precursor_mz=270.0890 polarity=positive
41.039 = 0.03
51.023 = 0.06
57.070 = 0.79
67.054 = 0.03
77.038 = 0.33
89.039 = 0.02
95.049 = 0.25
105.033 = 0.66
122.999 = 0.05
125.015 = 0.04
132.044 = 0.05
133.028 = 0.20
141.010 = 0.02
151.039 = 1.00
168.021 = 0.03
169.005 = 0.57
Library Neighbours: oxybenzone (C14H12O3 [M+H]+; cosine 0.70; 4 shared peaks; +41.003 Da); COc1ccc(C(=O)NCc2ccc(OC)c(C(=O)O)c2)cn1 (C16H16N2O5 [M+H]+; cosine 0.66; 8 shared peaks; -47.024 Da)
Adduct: [M+H]+
Neutral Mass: 269.0819
Formula: C13H16ClNO3
Fragments: 169.005 C8H6ClO2+; 105.033 C7H5O+; 95.049 C6H7O+; 77.038 C6H5+; 57.070 C4H9+
Smiles: CC(C)(C)C(=O)NCc1ccc(Cl)c(C(=O)O)c1
Instrument: Orbitrap ID-X
Collision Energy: NCE 60
